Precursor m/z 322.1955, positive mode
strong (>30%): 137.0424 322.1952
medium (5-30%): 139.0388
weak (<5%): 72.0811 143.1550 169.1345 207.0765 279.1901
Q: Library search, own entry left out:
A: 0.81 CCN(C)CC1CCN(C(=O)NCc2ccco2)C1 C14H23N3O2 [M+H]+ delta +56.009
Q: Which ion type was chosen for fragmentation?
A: [M+H]+
Q: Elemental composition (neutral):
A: C17H27N3OS
Q: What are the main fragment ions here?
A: 169.1345 C9H17N2O+, 137.0424 C8H9S+
Q: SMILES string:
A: CCN(C)CC1CCN(C(=O)NCc2ccc(SC)cc2)C1
Q: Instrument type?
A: Bruker timsTOF Pro 2
Q: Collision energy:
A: 20 eV
Q: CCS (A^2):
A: 172.6
